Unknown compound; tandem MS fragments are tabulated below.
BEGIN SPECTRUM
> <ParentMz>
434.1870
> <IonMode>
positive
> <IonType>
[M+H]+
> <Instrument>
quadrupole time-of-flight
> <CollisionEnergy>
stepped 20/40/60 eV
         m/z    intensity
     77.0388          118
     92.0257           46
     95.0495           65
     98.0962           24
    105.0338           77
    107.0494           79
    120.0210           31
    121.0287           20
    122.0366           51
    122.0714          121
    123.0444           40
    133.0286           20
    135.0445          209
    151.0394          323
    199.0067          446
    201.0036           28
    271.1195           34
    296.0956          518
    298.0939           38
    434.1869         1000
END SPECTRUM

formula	C20H27N5O4S
smiles	COc1ccc(C(=O)NCc2nnc3n2CCC3)cc1S(=O)(=O)N1CCCCC1C
